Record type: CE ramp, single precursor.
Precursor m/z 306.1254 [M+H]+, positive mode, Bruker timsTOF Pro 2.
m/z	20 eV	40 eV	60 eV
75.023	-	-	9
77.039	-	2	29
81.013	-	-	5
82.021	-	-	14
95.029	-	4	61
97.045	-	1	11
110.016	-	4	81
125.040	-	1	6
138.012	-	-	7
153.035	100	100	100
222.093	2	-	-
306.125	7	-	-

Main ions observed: 153.035 C8H6FO2+; 97.045 C6H6F+; 95.029 C6H4F+; 82.021 C5H3F+; 77.039 C6H5+. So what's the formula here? C15H16FN3O3. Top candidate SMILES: c1(OC)ccc(C(=O)N2CCCC2c2noc(C)n2)c(F)c1.
